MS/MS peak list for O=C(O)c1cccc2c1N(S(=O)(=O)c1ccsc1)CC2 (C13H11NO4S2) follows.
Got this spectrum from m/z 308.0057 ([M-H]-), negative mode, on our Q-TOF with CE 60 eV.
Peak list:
79.9567 = 2; 80.9799 = 9; 81.9879 = 5; 82.9963 = 87; 116.0509 = 100; 118.0653 = 3; 146.9575 = 4; 162.9528 = 4; 166.0654 = 6; 168.0808 = 3;
198.0394 = 3
